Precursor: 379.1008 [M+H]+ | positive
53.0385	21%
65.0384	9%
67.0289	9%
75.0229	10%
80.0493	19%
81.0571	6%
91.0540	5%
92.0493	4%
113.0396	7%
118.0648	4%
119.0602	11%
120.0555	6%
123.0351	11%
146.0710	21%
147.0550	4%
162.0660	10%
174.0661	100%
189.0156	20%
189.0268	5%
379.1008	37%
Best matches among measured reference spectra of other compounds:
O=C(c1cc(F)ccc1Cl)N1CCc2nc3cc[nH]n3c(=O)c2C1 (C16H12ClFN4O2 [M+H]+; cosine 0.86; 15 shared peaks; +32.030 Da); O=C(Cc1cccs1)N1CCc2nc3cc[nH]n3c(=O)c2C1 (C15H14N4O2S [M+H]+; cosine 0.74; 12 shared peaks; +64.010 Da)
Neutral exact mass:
378.0940
Which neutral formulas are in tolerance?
C14H17ClF6N2O (+0.4 ppm), C17H13F3N4O3 (-1.2 ppm), C10H22N2O11S (-2.4 ppm); 83 CHNOPSFCl formulas within 5 ppm
Assigned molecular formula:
C17H13F3N4O3
Exercise: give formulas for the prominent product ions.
189.0156 C8H4F3O2+, 174.0661 C9H8N3O+, 162.0660 C8H8N3O+, 146.0710 C8H8N3+, 75.0229 C6H3+
Molecular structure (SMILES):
O=C(c1cccc(OC(F)(F)F)c1)N1CCc2nc3cc[nH]n3c(=O)c2C1
Which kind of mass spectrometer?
Orbitrap ID-X, MSn scans merged into one pseudo-MS2
Collision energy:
stepped or merged NCE 20/30/40/60
